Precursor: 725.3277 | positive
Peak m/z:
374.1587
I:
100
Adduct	[2M+Na]+
Formula	C19H21N5O2
Fragments	374.1587 C19H21N5NaO2+
Instrument	Bruker timsTOF Pro 2
Collision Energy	20 eV
Ccs	273.7
